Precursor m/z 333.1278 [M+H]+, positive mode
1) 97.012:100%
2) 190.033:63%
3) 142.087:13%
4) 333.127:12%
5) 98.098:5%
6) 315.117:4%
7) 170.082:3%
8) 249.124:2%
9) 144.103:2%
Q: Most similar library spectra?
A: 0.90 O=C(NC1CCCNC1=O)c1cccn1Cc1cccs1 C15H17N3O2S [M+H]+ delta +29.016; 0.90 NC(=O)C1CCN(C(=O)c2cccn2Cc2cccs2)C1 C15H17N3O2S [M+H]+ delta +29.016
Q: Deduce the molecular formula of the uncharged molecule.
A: C17H20N2O3S
Q: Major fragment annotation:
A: 315.117 C17H19N2O2S+; 190.033 C10H8NOS+; 142.087 C7H12NO2+; 98.098 C6H12N+; 97.012 C5H5S+
Q: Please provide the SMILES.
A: CC1(C(=O)O)CCCN(C(=O)c2cccn2Cc2cccs2)C1
Q: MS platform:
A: Bruker timsTOF Pro 2
Q: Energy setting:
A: 20/40/60 eV combined
Q: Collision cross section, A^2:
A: 167.5
